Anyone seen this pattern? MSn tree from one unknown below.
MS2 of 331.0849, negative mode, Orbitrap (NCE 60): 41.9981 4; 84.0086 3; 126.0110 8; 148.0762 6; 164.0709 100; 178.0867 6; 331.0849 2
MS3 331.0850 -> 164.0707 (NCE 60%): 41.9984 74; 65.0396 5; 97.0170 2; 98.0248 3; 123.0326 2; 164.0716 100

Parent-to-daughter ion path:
C17H16ClN2O3- -(C8H6ClNO)-> C9H10NO2-
Question: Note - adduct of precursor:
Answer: [M-H]-
Question: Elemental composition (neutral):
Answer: C17H17ClN2O3
Question: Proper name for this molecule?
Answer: N-(3-chlorophenyl)-2-(1,3-dioxooctahydro-2H-4,7-methanoisoindol-2-yl)acetamide
Question: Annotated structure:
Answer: O=C1C2C3CCC(C3)C2C(=O)N1CC(=O)Nc1cccc(Cl)c1
